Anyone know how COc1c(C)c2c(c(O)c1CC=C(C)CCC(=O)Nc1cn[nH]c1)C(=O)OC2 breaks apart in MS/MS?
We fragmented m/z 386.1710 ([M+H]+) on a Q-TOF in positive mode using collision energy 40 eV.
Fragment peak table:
[
m/z:84.056; rel:5
m/z:159.045; rel:45
m/z:177.055; rel:5
m/z:195.066; rel:7
m/z:207.066; rel:100
m/z:285.113; rel:4
]
CCS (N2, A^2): 189.2
